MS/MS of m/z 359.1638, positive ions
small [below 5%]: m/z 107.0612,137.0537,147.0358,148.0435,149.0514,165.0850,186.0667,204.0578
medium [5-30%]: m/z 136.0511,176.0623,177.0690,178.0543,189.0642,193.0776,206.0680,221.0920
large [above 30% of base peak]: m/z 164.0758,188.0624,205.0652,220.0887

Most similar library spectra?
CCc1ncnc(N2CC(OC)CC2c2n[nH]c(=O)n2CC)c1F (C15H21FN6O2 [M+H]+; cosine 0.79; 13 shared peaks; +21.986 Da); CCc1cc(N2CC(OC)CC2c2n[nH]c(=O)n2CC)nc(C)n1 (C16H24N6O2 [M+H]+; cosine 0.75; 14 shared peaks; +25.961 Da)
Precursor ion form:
[M+H]+
Formula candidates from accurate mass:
C15H24FN4O3P (-1.3 ppm), C17H19FN6O2 (+3.3 ppm), C9H24ClFN10S (-3.8 ppm), C20H18N6O (+6.5 ppm), C13H30N2O5S2 (-8.6 ppm); 74 CHNOPSFCl formulas within 10 ppm
Which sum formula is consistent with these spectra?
C17H19FN6O2
Give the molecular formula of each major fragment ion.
220.0887 C11H11FN3O+; 188.0624 C10H7FN3+; 186.0667 C10H8N3O+; 176.0623 C9H7FN3+; 149.0514 C8H6FN2+; 136.0511 C6H6N3O+
Connectivity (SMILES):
CCn1c(C2CC(OC)CN2c2ncnc3ccc(F)cc23)n[nH]c1=O
Putative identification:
4-ethyl-3-[(2S,4S)-1-(6-fluoroquinazolin-4-yl)-4-methoxypyrrolidin-2-yl]-4,5-dihydro-1H-1,2,4-triazol-5-one
MS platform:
Bruker timsTOF Pro 2
Collision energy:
40 eV
CCS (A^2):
184.1
